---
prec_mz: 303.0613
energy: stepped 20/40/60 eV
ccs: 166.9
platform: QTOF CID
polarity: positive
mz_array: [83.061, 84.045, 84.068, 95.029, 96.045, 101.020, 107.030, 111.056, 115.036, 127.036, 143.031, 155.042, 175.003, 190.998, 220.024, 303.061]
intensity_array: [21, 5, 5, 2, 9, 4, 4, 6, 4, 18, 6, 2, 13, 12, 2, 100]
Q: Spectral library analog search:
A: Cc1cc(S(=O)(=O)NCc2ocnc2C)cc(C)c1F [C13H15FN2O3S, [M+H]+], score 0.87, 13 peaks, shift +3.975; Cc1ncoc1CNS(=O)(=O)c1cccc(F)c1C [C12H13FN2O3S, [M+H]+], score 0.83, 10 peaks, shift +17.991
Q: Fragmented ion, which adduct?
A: [M+H]+
Q: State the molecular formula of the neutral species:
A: C12H12F2N2O3S
Q: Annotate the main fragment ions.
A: 175.003 C7H5F2OS+, 127.036 C7H5F2+, 83.061 C4H7N2+
Q: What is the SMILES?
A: Cc1cc(F)c(S(=O)(=O)NCc2ocnc2C)cc1F
